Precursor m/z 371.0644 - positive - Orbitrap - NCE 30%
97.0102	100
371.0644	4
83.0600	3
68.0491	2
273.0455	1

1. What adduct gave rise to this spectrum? [M+H]+
2. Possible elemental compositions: C16H19ClN2O2S2 (-1.4 ppm), C25H10N2S (+1.8 ppm), C15H11N6O4P (-2.2 ppm), C23H12FO2P (+3.3 ppm); 90 CHNOPSFCl formulas within 5 ppm
3. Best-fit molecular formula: C16H19ClN2O2S2
4. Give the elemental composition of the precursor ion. C16H20ClN2O2S2+
5. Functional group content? tertiary amine, sulfonamide, benzene ring, pyrrolidine, thiophene, aryl chloride
6. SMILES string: Cc1ccc(Cl)cc1S(=O)(=O)NC1CCN(Cc2ccsc2)C1
